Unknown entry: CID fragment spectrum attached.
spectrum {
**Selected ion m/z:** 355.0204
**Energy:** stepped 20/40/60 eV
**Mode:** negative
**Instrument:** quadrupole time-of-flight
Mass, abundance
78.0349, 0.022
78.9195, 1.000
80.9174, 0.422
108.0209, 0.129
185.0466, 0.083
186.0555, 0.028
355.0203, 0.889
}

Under [M-H]-, neutral M equals 355.0204 + 1.0073 = 356.0277 Da.
Elemental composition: C16H13BrN4O, +1.1 ppm, RDBE 12.
Fragments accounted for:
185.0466 C9H5N4O-, loss of C7H7Br
108.0209 C4H2N3O-, loss of C12H10BrN
78.9195 Br-, loss of C16H12N4O; bromide
Structural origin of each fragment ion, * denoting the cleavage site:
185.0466 *n1nccc1NC(=O)c1cccnc1
108.0209 *C(=O)Nc1ccnn1*
Result: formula C16H13BrN4O, SMILES C(c1ccccc1Br)n1nccc1NC(=O)c1cccnc1
